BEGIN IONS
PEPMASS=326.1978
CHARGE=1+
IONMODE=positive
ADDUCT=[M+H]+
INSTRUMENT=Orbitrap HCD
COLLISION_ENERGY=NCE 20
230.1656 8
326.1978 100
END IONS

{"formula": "C18H23N5O", "precursor_ion": "C18H24N5O+", "smiles": "c1cnc(OCC2CCN(c3cc(C4CCC4)ncn3)CC2)cn1"}
